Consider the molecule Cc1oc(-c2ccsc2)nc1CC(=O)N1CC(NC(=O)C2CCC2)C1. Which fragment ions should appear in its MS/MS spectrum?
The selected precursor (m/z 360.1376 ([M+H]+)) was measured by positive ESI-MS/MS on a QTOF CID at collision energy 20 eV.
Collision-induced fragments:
360.138: 100; 279.081: 34; 206.028: 29; 155.119: 14; 278.097: 11; 260.086: 8; 223.054: 5; 261.074: 4; 342.127: 3; 178.033: 3; 138.092: 3; 156.103: 3
